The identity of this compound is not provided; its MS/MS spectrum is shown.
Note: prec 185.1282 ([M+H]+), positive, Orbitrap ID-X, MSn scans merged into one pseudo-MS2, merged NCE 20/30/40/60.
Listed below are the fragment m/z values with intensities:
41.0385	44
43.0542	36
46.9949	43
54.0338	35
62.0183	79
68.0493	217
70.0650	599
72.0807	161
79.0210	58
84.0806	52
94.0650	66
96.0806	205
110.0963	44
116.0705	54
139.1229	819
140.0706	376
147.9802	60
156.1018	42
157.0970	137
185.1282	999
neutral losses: C2H4 (ethylene) to 157.0970, CH2O2 (formic acid (or H2O + CO)) to 139.1229
formula: C9H16N2O2
smiles: O=C(O)C1CCCN1C1CCNC1
